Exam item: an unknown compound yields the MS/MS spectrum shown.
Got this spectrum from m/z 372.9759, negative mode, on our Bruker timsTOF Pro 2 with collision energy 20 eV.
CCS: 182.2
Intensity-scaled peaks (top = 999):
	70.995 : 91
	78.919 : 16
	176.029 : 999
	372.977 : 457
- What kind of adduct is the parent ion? [M-H]-
- Looking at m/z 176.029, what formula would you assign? C8H6N3S-
- Which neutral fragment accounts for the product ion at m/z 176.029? C7H4BrNO
- State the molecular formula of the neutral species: C15H11BrN4OS
- Unsaturation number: 12
- Which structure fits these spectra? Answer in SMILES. Cc1nc(-c2ncccn2)sc1C(=O)Nc1ccc(Br)cc1
- So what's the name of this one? N-(4-bromophenyl)-4-methyl-2-(pyrimidin-2-yl)-1,3-thiazole-5-carboxamide
